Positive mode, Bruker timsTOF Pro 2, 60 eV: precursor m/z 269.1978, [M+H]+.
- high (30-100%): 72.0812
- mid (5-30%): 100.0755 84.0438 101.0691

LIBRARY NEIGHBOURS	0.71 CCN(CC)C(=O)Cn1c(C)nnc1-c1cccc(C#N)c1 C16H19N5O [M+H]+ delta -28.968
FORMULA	C13H24N4O2
PRECURSOR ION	C13H25N4O2+
SMILES	CC(C)NC(=O)CN(C)Cc1nnc(C(C)(C)C)o1
